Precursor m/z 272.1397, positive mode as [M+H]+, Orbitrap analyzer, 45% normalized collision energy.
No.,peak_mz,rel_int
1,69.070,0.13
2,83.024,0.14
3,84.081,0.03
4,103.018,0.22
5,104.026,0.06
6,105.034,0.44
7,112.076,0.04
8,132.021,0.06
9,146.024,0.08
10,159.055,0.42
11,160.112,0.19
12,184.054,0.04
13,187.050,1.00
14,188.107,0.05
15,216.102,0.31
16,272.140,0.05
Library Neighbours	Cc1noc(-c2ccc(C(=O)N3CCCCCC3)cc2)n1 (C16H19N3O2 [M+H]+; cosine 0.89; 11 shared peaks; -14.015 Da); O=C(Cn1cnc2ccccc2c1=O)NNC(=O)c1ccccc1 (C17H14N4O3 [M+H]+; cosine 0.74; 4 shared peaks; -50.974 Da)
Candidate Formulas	C15H17N3O2 (+1.3 ppm), C10H20F3N3S (-2.1 ppm), C10H18ClN7 (+4.4 ppm); 10 CHNOPSFCl formulas within 5 ppm
Formula	C15H17N3O2
Neutral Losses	C5H11N (piperidine) to 187.050
Smiles	Cc1noc(-c2ccc(C(=O)N3CCCCC3)cc2)n1
